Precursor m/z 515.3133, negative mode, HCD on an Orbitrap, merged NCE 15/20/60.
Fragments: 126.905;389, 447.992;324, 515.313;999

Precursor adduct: [M+Cl]-. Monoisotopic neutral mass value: 480.3451. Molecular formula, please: C28H48O6. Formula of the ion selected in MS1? C28H48ClO6-.
